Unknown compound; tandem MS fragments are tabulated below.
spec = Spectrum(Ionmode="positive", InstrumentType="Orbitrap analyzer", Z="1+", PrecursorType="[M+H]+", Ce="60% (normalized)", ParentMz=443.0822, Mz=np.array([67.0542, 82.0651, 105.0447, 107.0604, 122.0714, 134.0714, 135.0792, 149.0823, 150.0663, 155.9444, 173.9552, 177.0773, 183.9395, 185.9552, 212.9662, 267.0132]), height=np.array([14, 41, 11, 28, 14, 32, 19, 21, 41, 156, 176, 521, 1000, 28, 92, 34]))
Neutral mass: 442.0753
State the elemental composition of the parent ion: C19H20BrN6O2+
Fragment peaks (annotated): 212.9662 C7H6BrN2O+; 183.9395 C6H3BrNO+; 177.0773 C8H9N4O+; 155.9444 C5H3BrN+; 82.0651 C5H8N+
What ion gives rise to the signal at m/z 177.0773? C8H9N4O+
Product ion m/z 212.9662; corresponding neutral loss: C12H14N4O
Top-ranked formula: C19H19BrN6O2
RDB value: 13
Structural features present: amide, pyridine, piperidine, pyrazole, pyrimidine, aryl bromide
Deduced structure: c1ncc(Br)cc1C(=O)N1CCC(Oc2ncc(-c3cnn(C)c3)cn2)CC1
